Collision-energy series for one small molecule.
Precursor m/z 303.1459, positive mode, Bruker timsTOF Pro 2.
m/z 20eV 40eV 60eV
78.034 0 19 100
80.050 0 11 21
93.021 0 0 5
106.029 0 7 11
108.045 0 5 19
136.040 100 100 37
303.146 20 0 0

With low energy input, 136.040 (C7H6NO2+) is the prominent product ion; with high energy input, 78.034 (C5H4N+) is.
Question: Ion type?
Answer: [M+H]+
Question: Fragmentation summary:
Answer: 136.040 C7H6NO2+, 108.045 C6H6NO+, 106.029 C6H4NO+, 80.050 C5H6N+, 78.034 C5H4N+
Question: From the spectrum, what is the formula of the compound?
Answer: C15H18N4O3
Question: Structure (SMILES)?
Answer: COc1ncccc1C(=O)N1CCC(c2nc(C)no2)CC1
